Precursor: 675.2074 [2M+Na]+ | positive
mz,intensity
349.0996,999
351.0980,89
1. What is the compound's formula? C18H18N2O2S
2. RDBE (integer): 11
3. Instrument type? Bruker timsTOF Pro 2
4. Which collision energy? 20 eV
5. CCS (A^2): 248.0
